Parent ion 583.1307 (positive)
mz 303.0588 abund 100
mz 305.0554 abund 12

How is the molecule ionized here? [2M+Na]+. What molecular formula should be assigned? C13H16N2OS2. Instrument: Bruker timsTOF Pro 2. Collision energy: 20/40/60 eV combined. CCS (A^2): 238.5.
